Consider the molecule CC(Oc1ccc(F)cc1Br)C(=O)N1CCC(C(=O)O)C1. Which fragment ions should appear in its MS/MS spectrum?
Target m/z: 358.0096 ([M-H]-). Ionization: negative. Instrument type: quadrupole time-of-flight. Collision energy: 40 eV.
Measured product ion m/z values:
- > 30 %: 188.9351
- 5–30 %: 78.9186 / 114.0548
CCS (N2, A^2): 181.4
